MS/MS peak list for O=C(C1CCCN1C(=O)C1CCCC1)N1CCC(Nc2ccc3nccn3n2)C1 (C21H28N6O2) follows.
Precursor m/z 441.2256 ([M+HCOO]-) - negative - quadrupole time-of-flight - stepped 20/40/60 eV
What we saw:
n,m/z (Th),Intensity,Ion
1,113.071,5,C5H9N2O-
2,118.041,3,C6H4N3-
3,119.038,3,
4,133.053,8,C6H5N4-
5,172.076,2,
6,173.084,15,C9H9N4-
7,202.110,20,C10H12N5-
8,271.130,4,C13H15N6O-
9,395.219,100,C21H27N6O2-
CCS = 213.8
